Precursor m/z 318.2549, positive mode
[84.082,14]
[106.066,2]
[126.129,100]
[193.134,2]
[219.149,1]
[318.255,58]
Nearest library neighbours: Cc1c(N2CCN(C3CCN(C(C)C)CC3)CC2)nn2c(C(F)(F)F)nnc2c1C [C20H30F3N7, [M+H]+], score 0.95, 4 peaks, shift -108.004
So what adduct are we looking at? [M+H]+
Candidate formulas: C16H32FN3O2 (-0.7 ppm), C17H36NO2P (-2.3 ppm), C19H31N3O (+2.9 ppm), C18H36ClNO (-2.9 ppm), C16H35N3OS (-7.8 ppm); 6 CHNOPSFCl formulas within 10 ppm
Which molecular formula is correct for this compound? C19H31N3O
Which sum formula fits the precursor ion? C19H32N3O+
Determine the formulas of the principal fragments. 126.129 C8H16N+; 84.082 C5H10N+
Q: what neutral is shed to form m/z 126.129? C11H16N2O
Proposed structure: CC(C)NC(=O)Cc1ccc(NC2CCN(C(C)C)CC2)cc1
Instrument: Bruker timsTOF Pro 2
Energy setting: stepped 20/40/60 eV
Collision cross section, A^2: 186.4
